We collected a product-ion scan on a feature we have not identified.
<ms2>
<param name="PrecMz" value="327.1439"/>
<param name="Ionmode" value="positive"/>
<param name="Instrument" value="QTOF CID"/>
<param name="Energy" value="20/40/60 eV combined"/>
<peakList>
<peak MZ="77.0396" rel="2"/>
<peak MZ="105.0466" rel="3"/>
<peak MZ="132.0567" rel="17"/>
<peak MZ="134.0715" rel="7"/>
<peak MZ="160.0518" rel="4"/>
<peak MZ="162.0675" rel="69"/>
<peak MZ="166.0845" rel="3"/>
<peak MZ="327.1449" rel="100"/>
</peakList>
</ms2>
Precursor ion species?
[M+H]+
Chemical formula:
C15H17F3N4O
What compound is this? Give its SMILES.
c1(C(=O)N2CCCC(C(F)(F)F)C2C)cnc2n[nH]c(C)c2c1
